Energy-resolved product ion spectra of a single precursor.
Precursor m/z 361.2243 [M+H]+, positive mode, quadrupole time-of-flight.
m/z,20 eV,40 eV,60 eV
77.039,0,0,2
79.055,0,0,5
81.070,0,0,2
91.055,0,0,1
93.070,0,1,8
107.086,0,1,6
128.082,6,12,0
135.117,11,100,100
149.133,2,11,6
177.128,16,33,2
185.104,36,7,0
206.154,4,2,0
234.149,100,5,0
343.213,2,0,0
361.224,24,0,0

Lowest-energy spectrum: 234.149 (C14H20NO2+) on top. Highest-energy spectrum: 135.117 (C10H15+) on top.
Question: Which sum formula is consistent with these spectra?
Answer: C19H28N4O3
Question: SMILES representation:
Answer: Cc1noc(C(C)NC(=O)CNC(=O)CC23CC4CC(CC(C4)C2)C3)n1
Question: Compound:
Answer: 2-[2-(adamantan-1-yl)acetamido]-N-[1-(3-methyl-1,2,4-oxadiazol-5-yl)ethyl]acetamide
